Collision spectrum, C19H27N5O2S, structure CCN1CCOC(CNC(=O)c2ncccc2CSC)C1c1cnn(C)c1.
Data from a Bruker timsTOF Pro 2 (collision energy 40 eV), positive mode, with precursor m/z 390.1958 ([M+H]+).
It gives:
30-100%:
166.032
5-30%:
72.080 95.060 109.076 137.071 138.037 195.058 208.144
Ion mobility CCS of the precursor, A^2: 190.8
